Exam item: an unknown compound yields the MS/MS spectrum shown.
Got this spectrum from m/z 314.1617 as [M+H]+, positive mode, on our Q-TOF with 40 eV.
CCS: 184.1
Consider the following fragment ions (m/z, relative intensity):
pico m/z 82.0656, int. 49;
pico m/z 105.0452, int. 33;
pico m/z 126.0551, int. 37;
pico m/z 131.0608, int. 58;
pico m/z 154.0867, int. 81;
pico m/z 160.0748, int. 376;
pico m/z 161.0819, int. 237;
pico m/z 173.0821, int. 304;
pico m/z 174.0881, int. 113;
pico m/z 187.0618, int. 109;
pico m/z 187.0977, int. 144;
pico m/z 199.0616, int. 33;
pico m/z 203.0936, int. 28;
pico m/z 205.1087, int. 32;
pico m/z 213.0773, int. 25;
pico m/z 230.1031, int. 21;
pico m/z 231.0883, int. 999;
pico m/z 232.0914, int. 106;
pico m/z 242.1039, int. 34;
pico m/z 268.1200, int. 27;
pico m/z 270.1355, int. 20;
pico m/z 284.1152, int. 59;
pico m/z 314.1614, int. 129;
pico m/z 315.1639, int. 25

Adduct [M+H]+ -> M = 314.1617 - 1.0073 = 313.1544 Da
The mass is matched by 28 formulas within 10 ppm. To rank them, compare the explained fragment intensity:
C16H19N5O2 +1.8 ppm, 68%
C11H20ClN9 +4.5 ppm, 56%
C12H24FNO7 +2.4 ppm, 52%
C16H27NOS2 +3.2 ppm, 49%
C16H19N5O2 explains the most fragment signal, so it is taken as the formula (+1.8 ppm, 10 rings plus double bonds).
Diagnostic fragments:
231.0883 C11H11N4O2+, loss of C5H9N
187.0977 C10H11N4+, loss of C6H9NO2
187.0618 C9H7N4O+, loss of C7H13NO
173.0821 C9H9N4+, loss of C7H11NO2
161.0819 C8H9N4+, loss of C8H11NO2
Which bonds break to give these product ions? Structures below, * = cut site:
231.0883 *C(=O)Nc1cc(-c2cccnc2)nn1CCO
187.0977 *CCn1nc(-c2cccnc2)cc1N*
187.0618 *C(=O)Nc1cc(-c2cccnc2)nn1*
173.0821 *Cn1nc(-c2cccnc2)cc1N*
Solution: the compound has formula C16H19N5O2 and SMILES CCC(C)(C#N)C(=O)Nc1cc(-c2cccnc2)nn1CCO.
